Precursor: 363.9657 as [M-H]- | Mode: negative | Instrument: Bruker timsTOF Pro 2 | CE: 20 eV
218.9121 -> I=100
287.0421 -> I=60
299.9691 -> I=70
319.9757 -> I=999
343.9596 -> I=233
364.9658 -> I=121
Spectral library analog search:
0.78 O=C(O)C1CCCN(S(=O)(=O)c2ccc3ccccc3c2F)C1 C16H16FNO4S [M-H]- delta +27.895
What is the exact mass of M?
364.9733
Formula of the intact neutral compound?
C12H13BrFNO4S
Precursor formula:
C12H12BrFNO4S-
Unsaturation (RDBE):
6
What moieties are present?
carboxylic acid, sulfonamide, benzene ring, piperidine, aryl fluoride, aryl bromide
What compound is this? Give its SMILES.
O=C(O)C1CCCN(S(=O)(=O)c2ccc(Br)cc2F)C1
